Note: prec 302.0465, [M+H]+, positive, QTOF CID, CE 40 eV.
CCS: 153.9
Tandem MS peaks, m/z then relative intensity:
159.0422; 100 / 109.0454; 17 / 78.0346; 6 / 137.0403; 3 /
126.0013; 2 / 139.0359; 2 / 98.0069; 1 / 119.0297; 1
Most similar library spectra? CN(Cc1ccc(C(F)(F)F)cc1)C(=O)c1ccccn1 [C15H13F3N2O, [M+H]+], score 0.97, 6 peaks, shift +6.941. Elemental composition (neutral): C13H10F3NO2S. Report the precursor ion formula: C13H11F3NO2S+. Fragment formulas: 159.0422 C8H6F3+, 109.0454 C7H6F+. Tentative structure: O=S(=O)(Cc1ccccc1C(F)(F)F)c1ccccn1. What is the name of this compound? 2-{[2-(trifluoromethyl)phenyl]methanesulfonyl}pyridine.
